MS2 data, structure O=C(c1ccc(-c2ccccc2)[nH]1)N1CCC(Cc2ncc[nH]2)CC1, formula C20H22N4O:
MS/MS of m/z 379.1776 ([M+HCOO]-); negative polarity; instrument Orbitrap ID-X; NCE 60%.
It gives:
41.998 = 4.1, 44.998 = 8.1, 80.038 = 4.2, 142.066 = 16.2, 162.104 = 2.3, 164.120 = 100.0, 185.072 = 2.5
